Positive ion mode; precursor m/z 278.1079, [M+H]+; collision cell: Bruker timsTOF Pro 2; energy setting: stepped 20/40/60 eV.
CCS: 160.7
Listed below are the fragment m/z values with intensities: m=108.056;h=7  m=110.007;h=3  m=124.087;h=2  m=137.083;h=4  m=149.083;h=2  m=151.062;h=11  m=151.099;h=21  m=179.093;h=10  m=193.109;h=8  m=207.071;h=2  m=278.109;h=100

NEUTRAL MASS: 277.0997
PRECURSOR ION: C12H16N5OS+
FORMULA: C12H15N5OS
NAME: 4-methyl-6-[2-(1,3-thiazol-2-yl)morpholin-4-yl]pyrimidin-2-amine
SMILES: Cc1cc(N2CCOC(c3nccs3)C2)nc(N)n1
